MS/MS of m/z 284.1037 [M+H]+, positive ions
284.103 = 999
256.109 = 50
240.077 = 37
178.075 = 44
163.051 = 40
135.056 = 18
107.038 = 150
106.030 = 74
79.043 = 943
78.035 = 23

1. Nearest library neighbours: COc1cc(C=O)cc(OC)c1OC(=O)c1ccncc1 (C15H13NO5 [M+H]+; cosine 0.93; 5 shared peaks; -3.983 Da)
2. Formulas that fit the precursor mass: C15H13N3O3 (+2.6 ppm), C11H19ClFNO4 (-7.9 ppm), C8H18FN5OS2 (+9.7 ppm); 29 CHNOPSFCl formulas within 10 ppm
3. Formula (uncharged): C15H13N3O3
4. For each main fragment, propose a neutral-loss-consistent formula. 256.109 C14H14N3O2+; 178.075 C9H10N2O2+; 79.043 C5H5N+
5. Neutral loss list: CO (carbon monoxide) to 256.109
6. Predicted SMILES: c1(-c2ccc(OC)c(OC)c2)noc(-c2ccncc2)n1
7. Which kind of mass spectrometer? Bruker timsTOF Pro 2
8. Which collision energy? stepped 20/40/60 eV
9. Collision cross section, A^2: 176.3
